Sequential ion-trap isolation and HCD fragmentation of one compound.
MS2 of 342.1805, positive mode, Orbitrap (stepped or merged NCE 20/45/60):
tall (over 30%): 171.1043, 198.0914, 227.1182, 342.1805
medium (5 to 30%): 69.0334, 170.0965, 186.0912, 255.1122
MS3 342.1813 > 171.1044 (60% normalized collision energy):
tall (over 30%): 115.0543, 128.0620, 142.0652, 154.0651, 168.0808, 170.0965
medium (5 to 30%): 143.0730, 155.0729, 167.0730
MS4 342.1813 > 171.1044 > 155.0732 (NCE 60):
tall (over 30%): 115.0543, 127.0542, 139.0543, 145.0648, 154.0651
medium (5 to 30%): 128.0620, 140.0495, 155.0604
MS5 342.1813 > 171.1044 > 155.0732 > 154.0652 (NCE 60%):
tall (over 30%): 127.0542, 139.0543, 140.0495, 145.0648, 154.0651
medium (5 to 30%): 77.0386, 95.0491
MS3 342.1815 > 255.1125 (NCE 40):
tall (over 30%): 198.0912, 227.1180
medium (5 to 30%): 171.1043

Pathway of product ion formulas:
C19H24N3O3+ -(C7H11N2O3)-> C12H13N+ -(CH4)-> C11H9N+ -(H)-> C11H8N+
C19H24N3O3+ -(C4H9NO)-> C15H15N2O2+
{"adduct": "[M+H]+", "formula": "C19H23N3O3", "smiles": "CCc1nc2ccccc2c(C(=O)NCC(=O)N2CCOCC2)c1C"}
